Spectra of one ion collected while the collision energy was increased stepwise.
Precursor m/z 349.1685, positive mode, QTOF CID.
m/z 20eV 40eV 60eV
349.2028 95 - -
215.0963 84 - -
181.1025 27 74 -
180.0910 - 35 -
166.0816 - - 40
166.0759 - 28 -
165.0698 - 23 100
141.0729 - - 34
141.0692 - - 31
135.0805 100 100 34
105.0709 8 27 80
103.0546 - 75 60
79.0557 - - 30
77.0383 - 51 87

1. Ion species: [M+H]+
2. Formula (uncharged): C17H24N4O2S
3. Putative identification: 1-[3-(methoxymethyl)-1,2,4-thiadiazol-5-yl]-4-[1-(3-methoxyphenyl)ethyl]piperazine
4. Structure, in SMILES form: COCc1nsc(N2CCN(C(C)c3cccc(OC)c3)CC2)n1
